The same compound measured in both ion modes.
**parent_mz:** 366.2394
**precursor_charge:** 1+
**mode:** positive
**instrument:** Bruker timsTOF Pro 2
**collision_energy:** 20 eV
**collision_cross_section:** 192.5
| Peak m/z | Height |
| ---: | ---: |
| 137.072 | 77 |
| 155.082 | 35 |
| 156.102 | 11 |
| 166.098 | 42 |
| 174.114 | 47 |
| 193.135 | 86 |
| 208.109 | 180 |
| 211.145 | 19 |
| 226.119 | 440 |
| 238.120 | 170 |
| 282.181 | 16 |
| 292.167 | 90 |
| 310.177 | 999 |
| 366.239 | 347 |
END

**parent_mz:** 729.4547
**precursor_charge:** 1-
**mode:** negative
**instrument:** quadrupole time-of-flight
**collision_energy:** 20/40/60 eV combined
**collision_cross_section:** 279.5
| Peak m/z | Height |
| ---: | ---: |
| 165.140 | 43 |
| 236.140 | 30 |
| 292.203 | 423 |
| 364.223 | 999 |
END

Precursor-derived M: 365.2321 from 366.2394 as [M+H]+; 365.2310 from 729.4547 as [2M-H]-.
formula: C19H31N3O4
fragments: from the [M+H]+ precursor, 310.177 C15H24N3O4+; 292.167 C15H22N3O3+; 238.120 C11H16N3O3+; 226.119 C10H16N3O3+; 208.109 C10H14N3O2+
smiles: CC(C)c1cc(C(=O)N(CCC(=O)O)C2CCOCC2)nn1C(C)(C)C
